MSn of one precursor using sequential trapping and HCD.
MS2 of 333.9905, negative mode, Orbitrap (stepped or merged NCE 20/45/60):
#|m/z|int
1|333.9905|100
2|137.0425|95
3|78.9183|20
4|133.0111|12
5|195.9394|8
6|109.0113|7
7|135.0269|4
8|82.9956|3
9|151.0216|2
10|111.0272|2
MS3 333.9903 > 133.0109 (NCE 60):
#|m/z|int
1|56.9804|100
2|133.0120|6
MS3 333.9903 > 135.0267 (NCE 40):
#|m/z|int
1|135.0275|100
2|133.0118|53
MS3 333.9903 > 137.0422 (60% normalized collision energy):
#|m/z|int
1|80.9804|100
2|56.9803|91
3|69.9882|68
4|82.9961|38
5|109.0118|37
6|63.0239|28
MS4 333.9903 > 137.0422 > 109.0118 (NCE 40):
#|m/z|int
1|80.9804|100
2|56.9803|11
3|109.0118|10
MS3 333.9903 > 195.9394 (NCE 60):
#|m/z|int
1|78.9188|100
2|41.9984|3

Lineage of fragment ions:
C15H13BrNOS- -(C7H8BrNO)-> C8H5S-
C15H13BrNOS- -(C7H6BrNO)-> C8H7S-
C15H13BrNOS- -(C7H4BrNO)-> C8H9S- -(C2H4)-> C6H5S-
C15H13BrNOS- -(C8H10S)-> C7H3BrNO-
Which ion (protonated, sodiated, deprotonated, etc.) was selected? [M-H]-
Candidate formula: C15H14BrNOS
Title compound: N-(4-bromophenyl)-4,5,6,7-tetrahydro-1-benzothiophene-2-carboxamide
Please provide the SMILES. O=C(Nc1ccc(Br)cc1)c1cc2c(s1)CCCC2
